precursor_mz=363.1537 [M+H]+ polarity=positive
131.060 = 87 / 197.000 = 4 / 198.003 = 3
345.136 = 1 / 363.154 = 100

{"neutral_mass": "362.1467", "formula": "C17H17F3N6", "smiles": "FC(F)(F)c1cc(N2CCN(Cc3cn4ccccc4n3)CC2)ncn1", "instrument": "Orbitrap ID-X", "collision_energy": "NCE 20%"}
